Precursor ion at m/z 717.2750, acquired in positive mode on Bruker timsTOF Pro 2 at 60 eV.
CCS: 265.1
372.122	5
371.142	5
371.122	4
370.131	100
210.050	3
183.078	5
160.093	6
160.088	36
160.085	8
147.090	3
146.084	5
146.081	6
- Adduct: [2M+Na]+
- Formula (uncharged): C16H21N5O2S
- What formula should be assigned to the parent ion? C32H42N10NaO4S2+
- Peak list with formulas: 147.090 C7H12N2Na+, 146.084 C9H10N2+
- SMILES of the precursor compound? Cc1nc2cc(NS(=O)(=O)c3cn(CC(C)C)cn3)ccc2n1C
